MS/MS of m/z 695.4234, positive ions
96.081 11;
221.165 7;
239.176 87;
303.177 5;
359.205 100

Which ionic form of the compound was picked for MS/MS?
[2M+Na]+
Write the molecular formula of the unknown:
C17H28N4O3
Does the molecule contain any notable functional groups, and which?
amide; alcohol; tertiary amine; piperidine
Output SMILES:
CCc1nc(CN2CCCC(NC(=O)CC3(O)CCCC3)C2)no1
Which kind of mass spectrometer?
Bruker timsTOF Pro 2
Which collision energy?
stepped 20/40/60 eV
CCS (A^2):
268.5
